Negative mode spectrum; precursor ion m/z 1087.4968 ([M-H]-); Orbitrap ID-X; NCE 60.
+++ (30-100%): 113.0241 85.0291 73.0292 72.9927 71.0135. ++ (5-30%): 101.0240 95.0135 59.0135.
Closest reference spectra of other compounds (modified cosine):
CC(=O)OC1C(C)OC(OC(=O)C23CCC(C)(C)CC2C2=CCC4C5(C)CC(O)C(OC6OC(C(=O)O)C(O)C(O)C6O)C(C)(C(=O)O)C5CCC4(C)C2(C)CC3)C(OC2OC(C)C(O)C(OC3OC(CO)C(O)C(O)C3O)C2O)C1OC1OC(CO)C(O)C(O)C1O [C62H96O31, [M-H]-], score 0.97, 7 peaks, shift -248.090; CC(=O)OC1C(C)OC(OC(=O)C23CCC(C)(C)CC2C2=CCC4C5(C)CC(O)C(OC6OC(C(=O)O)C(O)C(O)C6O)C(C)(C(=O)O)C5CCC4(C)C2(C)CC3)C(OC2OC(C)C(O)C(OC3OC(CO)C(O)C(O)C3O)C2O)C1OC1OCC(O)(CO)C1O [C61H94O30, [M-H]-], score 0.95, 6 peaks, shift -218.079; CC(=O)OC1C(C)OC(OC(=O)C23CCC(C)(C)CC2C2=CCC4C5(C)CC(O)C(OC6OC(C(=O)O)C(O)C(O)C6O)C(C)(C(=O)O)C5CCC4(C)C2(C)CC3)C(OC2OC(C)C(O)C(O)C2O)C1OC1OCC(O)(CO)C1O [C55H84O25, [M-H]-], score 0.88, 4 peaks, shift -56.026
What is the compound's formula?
C52H80O24
Which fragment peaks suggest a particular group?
113.0241 = hexuronic-acid or hexose ring fragment; 59.0135 = acetate or sugar cross-ring ion
Compound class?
Lipids and lipid-like molecules > Prenol lipids > Terpene glycosides
What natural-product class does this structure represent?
Terpenoids / Triterpenoids / Oleanane triterpenoids
What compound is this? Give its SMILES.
CC1OC(OC2C(OC(=O)C34CCC(C)(C)CC3C3=CCC5C6(C)CC(O)C(OC7OC(C(=O)O)C(O)C(O)C7O)C(C)(C(=O)O)C6CCC5(C)C3(C)CC4)OCC(O)C2O)C(O)C(O)C1OC1OCC(O)C(O)C1O
What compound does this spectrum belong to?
3-GluA-28-Xyl(1-4)Rha(1-2)Ara Medicagenic acid (NMR)
The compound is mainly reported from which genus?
Medicago
